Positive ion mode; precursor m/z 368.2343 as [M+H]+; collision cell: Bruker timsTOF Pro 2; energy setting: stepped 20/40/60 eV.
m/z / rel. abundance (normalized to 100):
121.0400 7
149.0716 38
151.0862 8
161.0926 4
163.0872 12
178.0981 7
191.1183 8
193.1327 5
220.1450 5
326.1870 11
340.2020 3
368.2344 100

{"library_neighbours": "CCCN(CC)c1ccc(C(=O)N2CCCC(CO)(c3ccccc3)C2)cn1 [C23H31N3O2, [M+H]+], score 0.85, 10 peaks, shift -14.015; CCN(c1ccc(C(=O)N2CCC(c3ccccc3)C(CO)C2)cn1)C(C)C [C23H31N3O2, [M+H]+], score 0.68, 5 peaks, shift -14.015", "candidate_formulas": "C13H31FN7O2P (+2.5 ppm), C22H29N3O2 (+2.8 ppm), C16H31F2N3O4 (-3.4 ppm); 31 CHNOPSFCl formulas within 10 ppm", "formula": "C22H29N3O2", "groups": "amide; methoxy; benzene ring; pyridine", "smiles": "CCCN(CC)c1ccc(C(=O)N2CCc3cccc(OC)c3CC2)cn1"}
